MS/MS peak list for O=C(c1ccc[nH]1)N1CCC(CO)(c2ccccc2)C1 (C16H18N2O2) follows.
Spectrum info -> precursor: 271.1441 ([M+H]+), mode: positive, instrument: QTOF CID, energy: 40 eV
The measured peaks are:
|m/z|intensidade %|
|-----|-----|
|66.0338|4|
|68.0495|12|
|69.0573|3|
|82.0649|2|
|91.0544|100|
|94.0289|52|
|115.0547|5|
|117.0705|3|
|127.0544|2|
|128.0624|14|
|131.0861|17|
|132.0829|8|
|143.0860|21|
|160.1128|36|
|178.1226|12|
